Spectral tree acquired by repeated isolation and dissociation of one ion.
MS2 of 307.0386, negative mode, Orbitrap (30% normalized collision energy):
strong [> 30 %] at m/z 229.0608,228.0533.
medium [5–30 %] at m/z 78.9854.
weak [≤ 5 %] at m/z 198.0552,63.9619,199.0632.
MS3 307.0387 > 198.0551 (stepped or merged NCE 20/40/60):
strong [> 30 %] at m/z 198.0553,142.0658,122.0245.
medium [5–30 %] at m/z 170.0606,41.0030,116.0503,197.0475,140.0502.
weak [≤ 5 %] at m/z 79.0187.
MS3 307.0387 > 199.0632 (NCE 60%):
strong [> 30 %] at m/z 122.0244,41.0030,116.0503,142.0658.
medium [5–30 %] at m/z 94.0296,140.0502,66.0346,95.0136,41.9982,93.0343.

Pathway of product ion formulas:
C13H11N2O5S- -(CH3NO3S)-> C12H8NO2-
C13H11N2O5S- -(CH2NO3S)-> C12H9NO2-
1. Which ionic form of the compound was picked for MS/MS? [M-H]-
2. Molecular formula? C13H12N2O5S
3. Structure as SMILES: c1cc(NS(C)(=O)=O)c(Oc2ccccc2)cc1[N+](=O)[O-]
4. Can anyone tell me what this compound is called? nimesulide
